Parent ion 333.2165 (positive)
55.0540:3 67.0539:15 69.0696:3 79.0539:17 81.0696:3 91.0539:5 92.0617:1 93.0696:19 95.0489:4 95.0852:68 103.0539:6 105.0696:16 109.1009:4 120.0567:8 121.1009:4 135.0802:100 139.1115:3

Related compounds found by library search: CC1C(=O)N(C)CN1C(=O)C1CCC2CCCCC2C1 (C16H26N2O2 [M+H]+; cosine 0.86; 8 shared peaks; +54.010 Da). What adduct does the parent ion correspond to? [M+H]+. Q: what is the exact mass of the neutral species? 332.2100. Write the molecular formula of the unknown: C19H28N2O3. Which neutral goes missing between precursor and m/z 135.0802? C10H18N2O2. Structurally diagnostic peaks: 91.0539 = benzyl/tropylium. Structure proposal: COc1cc(CNC(=O)NC2CCCC23CCOCC3)ccc1C. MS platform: Orbitrap ID-X. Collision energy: NCE 60.
